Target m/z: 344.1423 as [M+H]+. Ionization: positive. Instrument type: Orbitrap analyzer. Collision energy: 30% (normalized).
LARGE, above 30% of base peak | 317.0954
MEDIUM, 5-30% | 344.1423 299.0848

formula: C18H21N3O2S
smiles: CN(C)C(=O)c1cc2c(s1)CCC(C(=O)NCc1ccncc1)C2
name: N2,N2-DIMETHYL-N5-[(PYRIDIN-4-YL)METHYL]-4,5,6,7-TETRAHYDRO-1-BENZOTHIOPHENE-2,5-DICARBOXAMIDE
